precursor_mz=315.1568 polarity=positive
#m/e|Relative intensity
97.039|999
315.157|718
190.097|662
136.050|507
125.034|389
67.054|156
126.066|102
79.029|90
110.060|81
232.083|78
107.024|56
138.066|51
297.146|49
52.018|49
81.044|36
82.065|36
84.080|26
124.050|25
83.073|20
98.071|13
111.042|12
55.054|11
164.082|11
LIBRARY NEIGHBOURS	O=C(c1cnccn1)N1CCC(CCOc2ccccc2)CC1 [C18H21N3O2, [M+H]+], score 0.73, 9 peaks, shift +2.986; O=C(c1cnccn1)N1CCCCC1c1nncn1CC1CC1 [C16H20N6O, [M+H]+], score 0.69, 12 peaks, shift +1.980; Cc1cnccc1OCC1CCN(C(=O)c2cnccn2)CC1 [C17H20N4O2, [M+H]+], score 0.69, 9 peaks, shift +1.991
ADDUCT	[M+H]+
FORMULA	C15H18N6O2
FRAGMENTS	190.097 C10H12N3O+, 136.050 C6H6N3O+, 126.066 C5H8N3O+, 110.060 C6H8NO+, 107.024 C5H3N2O+, 97.039 C4H5N2O+, 79.029 C4H3N2+, 67.054 C5H7+
NAME	3-METHOXY-N-[1-(PYRAZINE-2-CARBONYL)PIPERIDIN-4-YL]PYRAZIN-2-AMINE
SMILES	COc1nccnc1NC1CCN(C(=O)c2cnccn2)CC1
INSTRUMENT	Orbitrap ID-X
COLLISION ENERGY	stepped or merged NCE 20/30/60
